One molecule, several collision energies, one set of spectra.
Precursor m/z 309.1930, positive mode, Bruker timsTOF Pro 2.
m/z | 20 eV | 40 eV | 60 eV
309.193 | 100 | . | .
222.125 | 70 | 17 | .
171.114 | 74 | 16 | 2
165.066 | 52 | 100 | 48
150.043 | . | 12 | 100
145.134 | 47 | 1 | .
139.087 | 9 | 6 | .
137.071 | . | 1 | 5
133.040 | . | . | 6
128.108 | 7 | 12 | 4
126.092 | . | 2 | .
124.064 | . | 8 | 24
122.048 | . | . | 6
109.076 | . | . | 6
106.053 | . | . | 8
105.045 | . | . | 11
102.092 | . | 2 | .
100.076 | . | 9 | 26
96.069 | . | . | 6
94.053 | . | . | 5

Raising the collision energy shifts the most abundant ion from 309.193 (C15H25N4O3+) to 150.043 (C7H6N2O2+).
State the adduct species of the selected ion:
[M+H]+
What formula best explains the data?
C15H24N4O3
Proposed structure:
COc1ncc(C)cc1NC(=O)NCCCN1CCOCC1
